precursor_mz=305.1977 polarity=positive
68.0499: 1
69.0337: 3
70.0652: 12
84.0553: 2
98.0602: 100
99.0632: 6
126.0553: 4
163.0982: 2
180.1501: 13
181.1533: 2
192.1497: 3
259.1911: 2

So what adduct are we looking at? [M+H]+. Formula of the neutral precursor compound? C16H24N4O2. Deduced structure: O=C(CN1CCCC1=O)Nc1cc(C2CCCCCC2)[nH]n1. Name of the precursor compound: N-(5-cycloheptyl-1H-pyrazol-3-yl)-2-(2-oxopyrrolidin-1-yl)acetamide. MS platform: Bruker timsTOF Pro 2. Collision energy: 40 eV. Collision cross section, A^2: 180.7.
